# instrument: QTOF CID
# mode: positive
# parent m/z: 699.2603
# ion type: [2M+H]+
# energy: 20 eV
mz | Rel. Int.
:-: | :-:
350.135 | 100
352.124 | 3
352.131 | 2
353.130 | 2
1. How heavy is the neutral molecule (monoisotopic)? 349.1260
2. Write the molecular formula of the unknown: C17H20FN3O2S
3. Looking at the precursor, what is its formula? C34H41F2N6O4S2+
